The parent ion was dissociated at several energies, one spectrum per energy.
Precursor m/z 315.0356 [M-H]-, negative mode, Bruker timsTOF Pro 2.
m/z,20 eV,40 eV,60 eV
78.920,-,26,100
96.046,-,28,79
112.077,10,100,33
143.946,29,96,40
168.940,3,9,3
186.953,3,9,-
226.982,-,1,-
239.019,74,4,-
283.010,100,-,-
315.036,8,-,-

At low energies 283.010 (C11H12BrN2O2-) dominates the spectrum; 78.920 (Br-) does so at high energies.
{"fragments": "283.010 C11H12BrN2O2-, 239.019 C10H12BrN2-, 143.946 C4H3BrN-, 112.077 C6H10NO-, 96.046 C5H6NO-, 78.920 Br-", "formula": "C12H17BrN2O3", "smiles": "COC(=O)CCC(C)(C)NC(=O)c1cc(Br)c[nH]1"}
